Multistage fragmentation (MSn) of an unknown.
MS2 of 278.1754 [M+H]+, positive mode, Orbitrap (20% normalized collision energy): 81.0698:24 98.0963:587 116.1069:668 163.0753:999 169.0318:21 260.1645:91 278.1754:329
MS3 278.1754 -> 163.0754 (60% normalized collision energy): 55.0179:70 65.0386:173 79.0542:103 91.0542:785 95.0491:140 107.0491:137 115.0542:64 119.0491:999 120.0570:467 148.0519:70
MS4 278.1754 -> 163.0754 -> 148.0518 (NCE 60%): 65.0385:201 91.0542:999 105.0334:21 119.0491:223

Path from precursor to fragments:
C16H24NO3+ -(C6H13NO)-> C10H11O2+ -(CH3)-> C9H8O2+
{"formula": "C16H23NO3", "smiles": "CC(C)c1ccc(C(=O)NC2CCCCC2O)c(O)c1"}
